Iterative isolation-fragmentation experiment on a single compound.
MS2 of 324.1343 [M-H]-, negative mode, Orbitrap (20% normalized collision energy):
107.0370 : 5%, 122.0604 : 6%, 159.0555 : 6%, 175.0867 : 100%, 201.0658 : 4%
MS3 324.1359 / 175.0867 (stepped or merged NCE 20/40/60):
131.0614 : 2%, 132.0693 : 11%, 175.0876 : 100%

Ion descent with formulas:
C18H18N3O3-, minus C8H7NO2 gives C10H11N2O-
Top-ranked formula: C18H19N3O3. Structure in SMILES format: c1(NC(=O)Nc2ccc(OC)cc2)ccc2c(c1)CCN2C(C)=O.
